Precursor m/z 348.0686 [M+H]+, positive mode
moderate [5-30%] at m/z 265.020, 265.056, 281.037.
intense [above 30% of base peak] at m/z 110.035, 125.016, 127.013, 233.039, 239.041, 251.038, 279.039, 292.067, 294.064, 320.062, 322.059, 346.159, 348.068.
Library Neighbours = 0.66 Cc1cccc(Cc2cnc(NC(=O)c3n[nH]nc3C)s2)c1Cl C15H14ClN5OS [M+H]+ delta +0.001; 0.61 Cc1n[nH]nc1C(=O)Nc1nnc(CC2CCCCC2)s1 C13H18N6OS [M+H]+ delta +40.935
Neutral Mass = 347.0608
Candidate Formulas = C15H14ClN5OS (+1.6 ppm), C14H16Cl2FN3O2 (+2.8 ppm), C12H17F4NO2S2 (-6.8 ppm), C7H13Cl2F2N9O (+7.2 ppm); 101 CHNOPSFCl formulas within 10 ppm
Formula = C15H14ClN5OS
Fragments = 239.041 C11H12ClN2S+, 125.016 C7H6Cl+, 110.035 C4H4N3O+
Smiles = Cc1n[nH]nc1C(=O)Nc1nc(C)c(Cc2ccccc2Cl)s1
Instrument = Bruker timsTOF Pro 2
Collision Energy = stepped 20/40/60 eV
Ccs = 181.2
